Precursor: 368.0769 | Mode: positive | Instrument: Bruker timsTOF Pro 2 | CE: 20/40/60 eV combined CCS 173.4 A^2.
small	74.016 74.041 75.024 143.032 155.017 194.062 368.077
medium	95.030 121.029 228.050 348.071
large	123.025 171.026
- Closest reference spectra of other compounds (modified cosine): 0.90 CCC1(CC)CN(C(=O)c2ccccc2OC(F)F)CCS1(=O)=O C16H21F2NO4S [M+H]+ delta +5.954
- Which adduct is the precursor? [M+H]+
- Formula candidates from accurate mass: C17H15F2NO4S (+1.7 ppm), C10H15F5N3O4P (-6.6 ppm), C11H15ClF5N3O3 (-7.0 ppm), C10H16ClFN7O3P (-7.8 ppm); 134 CHNOPSFCl formulas within 10 ppm
- What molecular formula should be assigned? C17H15F2NO4S
- Assign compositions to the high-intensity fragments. 348.071 C17H15FNO4S+
- Structure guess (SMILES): O=C(c1ccccc1OC(F)F)N1CCS(=O)(=O)c2ccccc2C1
